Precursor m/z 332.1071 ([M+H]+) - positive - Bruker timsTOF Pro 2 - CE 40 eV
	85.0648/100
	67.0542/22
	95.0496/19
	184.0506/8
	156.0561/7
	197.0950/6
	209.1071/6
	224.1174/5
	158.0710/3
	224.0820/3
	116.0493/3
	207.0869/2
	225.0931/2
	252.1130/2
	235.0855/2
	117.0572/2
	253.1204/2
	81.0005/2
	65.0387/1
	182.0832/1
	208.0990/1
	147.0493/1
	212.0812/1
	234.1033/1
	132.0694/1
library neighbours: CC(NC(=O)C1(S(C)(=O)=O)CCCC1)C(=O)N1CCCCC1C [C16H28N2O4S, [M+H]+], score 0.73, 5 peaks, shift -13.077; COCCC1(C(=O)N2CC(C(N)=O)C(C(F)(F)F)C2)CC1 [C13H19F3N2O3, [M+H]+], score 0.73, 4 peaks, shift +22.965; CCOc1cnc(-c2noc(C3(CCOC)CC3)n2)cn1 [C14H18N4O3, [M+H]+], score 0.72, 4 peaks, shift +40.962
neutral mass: 331.0991
candidate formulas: C12H20ClF2NO5 (+0.1 ppm), C16H17N3O3S (+2.3 ppm), C21H14FNO2 (-3.1 ppm), C17H10FN7 (+5.0 ppm), C10H20Cl2FN5O2 (+6.1 ppm); 67 CHNOPSFCl formulas within 10 ppm
formula: C16H17N3O3S
precursor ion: C16H18N3O3S+
groups: sulfone, benzene ring, indole
smiles: S(C)(=O)(=O)C1(c2nc(-c3cccc4[nH]ccc34)no2)CCCC1
